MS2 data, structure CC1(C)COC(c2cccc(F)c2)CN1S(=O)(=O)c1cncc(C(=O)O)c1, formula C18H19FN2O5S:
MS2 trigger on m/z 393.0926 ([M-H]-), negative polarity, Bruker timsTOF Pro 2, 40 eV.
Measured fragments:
```
<64.9706, 4.0>
<95.0304, 5.9>
<123.0246, 5.3>
<137.0405, 71.6>
<140.9884, 9.4>
<141.9967, 4.0>
<208.1143, 36.0>
<265.1351, 2.4>
<272.0770, 100.0>
<277.0458, 3.8>
```
Ion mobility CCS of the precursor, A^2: 188.5
